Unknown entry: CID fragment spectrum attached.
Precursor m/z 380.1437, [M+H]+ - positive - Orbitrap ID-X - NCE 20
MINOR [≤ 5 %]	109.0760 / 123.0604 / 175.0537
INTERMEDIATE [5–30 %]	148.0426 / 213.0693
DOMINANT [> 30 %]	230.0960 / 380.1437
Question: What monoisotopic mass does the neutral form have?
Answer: 379.1366
Question: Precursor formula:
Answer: C18H23FN3O3S+
Question: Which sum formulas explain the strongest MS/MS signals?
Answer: 230.0960 C9H16N3O2S+; 213.0693 C9H13N2O2S+; 148.0426 C5H10NO2S+
Question: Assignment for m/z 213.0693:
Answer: C9H13N2O2S+
Question: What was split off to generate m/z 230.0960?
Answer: C9H7FO
Question: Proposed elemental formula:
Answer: C18H22FN3O3S
Question: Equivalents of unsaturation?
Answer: 9
Question: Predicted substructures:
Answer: amide; benzene ring; pyrazole; aryl fluoride
Question: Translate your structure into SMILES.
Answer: O=S1(=O)CCCN(C(=O)CCc2ccccc2F)C(c2cnn(C)c2)C1
